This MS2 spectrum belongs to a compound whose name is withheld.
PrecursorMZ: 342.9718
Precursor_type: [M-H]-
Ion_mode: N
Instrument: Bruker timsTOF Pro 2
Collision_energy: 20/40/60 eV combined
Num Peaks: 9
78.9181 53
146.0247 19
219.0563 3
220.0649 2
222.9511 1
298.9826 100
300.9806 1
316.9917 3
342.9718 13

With [M-H]- as the ion type, we get M = 342.9718 + 1.0073 = 343.9791.
Elemental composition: C15H9BrN2O3, -1.7 ppm, RDBE 12.
MS2 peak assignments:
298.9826 C14H8BrN2O-, loss of carbon dioxide (CO2)
219.0563 C14H7N2O-, loss of CHBrO2
78.9181 Br-, loss of C15H8N2O3; bromide
It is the C15H9BrN2O3 compound drawn as O=C(O)c1ccccc1-c1nnc(-c2ccc(Br)cc2)o1.
